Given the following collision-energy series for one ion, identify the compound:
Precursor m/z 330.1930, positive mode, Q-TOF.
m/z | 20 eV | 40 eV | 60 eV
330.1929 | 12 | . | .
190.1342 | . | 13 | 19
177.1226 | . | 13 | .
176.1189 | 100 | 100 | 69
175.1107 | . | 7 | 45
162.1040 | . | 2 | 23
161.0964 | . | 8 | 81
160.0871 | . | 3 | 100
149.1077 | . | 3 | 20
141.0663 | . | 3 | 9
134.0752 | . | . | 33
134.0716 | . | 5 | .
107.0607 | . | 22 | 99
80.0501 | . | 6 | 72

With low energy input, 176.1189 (C10H14N3+) is the prominent product ion; with high energy input, 160.0871 (C9H10N3+) is.
1. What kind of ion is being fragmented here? [M+H]+
2. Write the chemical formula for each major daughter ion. 190.1342 C11H16N3+, 176.1189 C10H14N3+, 162.1040 C9H12N3+, 160.0871 C9H10N3+, 149.1077 C9H13N2+, 107.0607 C6H7N2+
3. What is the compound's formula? C17H23N5O2
4. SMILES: CC(C)c1ncc2c(n1)CN(Cc1cc(=O)n(C)c(=O)n1C)CC2
